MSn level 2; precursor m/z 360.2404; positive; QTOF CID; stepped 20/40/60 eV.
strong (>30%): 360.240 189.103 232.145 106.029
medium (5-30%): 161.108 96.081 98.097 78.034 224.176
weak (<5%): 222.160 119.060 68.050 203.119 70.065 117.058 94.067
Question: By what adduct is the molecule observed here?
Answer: [M+H]+
Question: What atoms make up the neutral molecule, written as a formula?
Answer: C19H29N5O2
Question: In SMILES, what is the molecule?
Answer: CN1CCN(C(=O)CN2CCC(N(C)C(=O)c3ccncc3)CC2)CC1
